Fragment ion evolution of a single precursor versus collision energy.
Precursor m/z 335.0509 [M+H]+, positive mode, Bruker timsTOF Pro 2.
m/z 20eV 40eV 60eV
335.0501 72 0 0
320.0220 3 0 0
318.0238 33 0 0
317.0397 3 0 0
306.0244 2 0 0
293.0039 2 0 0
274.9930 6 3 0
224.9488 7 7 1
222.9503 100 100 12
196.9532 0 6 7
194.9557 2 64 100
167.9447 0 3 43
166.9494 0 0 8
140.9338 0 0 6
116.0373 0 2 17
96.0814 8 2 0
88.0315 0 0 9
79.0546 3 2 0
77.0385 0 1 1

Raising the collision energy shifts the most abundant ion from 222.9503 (C8H4BrN2O+) to 194.9557 (C7H4BrN2+).
1. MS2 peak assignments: 318.0238 C14H13BrN3O+, 222.9503 C8H4BrN2O+, 194.9557 C7H4BrN2+, 116.0373 C7H4N2+
2. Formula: C14H15BrN4O
3. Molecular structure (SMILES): NC12CCC1CN(C(=O)c1ccc3c(Br)cnn3c1)C2
